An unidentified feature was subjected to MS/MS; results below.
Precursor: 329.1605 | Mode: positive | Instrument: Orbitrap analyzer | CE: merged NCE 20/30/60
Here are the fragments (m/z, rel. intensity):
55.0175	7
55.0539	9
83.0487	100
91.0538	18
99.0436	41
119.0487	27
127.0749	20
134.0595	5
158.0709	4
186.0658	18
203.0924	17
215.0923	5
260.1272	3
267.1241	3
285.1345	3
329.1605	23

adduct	[M+H]+
precursor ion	C17H21N4O3+
diagnostic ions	91.0538 = benzyl/tropylium
formula	C17H20N4O3
class	Piperidines
groups	amide, benzene ring, piperidine
smiles	O=C(c1cccc(Cn2cncn2)c1)N1CCC2(CC1)OCCO2
name	8-{3-[(1H-1,2,4-TRIAZOL-1-YL)METHYL]BENZOYL}-1,4-DIOXA-8-AZASPIRO[4.5]DECANE
